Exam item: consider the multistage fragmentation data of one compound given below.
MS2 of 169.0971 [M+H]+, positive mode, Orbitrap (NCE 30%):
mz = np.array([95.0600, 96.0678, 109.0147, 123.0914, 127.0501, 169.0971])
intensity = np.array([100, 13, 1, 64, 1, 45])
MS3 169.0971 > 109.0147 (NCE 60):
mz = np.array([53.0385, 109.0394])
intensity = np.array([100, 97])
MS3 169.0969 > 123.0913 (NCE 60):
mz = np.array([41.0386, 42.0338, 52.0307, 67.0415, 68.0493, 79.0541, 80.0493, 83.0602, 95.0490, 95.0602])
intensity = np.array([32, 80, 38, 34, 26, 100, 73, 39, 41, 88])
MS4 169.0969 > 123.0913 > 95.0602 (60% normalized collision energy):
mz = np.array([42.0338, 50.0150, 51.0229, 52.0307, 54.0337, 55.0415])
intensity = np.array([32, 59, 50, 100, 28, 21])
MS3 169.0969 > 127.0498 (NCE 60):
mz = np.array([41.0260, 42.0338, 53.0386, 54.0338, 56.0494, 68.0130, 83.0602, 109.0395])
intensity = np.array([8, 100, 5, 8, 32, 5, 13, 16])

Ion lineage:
C8H13N2O2+ -(CH2O2)-> C7H11N2+ -(C2H4)-> C5H7N2+
C8H13N2O2+ -(C3H6)-> C5H7N2O2+
Formula	C8H12N2O2
Smiles	CC(Cc1ccnn1C)C(=O)O
